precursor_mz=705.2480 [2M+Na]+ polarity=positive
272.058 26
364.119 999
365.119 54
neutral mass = 341.1297
formula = C16H23NO5S
fragments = 364.119 C16H23NNaO5S+
rdbe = 6
smiles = CC(C)(C)C1CN(S(=O)(=O)c2cccc3c2OCCO3)CCO1
instrument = Bruker timsTOF Pro 2
collision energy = 60 eV
ccs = 266.1
